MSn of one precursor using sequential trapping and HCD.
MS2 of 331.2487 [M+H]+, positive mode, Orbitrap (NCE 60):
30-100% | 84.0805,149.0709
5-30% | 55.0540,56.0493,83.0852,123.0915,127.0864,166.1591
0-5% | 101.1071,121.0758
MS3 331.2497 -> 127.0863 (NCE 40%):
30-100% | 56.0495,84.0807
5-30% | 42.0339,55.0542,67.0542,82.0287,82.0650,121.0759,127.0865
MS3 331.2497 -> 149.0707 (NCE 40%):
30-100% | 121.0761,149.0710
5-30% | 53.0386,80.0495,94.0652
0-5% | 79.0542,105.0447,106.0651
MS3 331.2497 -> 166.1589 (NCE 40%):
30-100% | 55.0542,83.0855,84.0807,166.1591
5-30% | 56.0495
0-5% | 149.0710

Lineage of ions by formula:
C19H31N4O+ -(C13H20N2)-> C6H11N2O+
C19H31N4O+ -(C11H22N2)-> C8H9N2O+
C19H31N4O+ -(C8H11N3O)-> C11H20N+
formula	C19H30N4O
smiles	Cc1ccc(NC(=O)NCC2CCCN2C2CCCCC2)c(C)n1
